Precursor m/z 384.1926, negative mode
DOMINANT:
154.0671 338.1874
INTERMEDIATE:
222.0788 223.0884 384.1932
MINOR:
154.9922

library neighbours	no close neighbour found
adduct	[M+HCOO]-
neutral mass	339.1947
formula	C20H25N3O2
smiles	CC(NC(=O)NCCC1CCCO1)c1ccc(-c2cccnc2)cc1
instrument	Bruker timsTOF Pro 2
collision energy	stepped 20/40/60 eV
ccs	200.5
